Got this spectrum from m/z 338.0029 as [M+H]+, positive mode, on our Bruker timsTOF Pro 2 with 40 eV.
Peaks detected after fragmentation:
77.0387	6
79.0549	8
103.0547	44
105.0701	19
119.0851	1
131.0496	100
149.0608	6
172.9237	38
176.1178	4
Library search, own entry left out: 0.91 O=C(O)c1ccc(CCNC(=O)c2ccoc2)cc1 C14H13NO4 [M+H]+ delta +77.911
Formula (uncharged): C14H12BrNO4
Exercise: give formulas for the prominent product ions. 172.9237 C5H2BrO2+, 131.0496 C9H7O+, 103.0547 C8H7+
Please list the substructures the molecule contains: carboxylic acid; amide; benzene ring; furan; aryl bromide
2D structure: O=C(O)c1ccc(CCNC(=O)c2ccc(Br)o2)cc1
Proper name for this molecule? 4-{2-[(5-bromofuran-2-yl)formamido]ethyl}benzoic acid
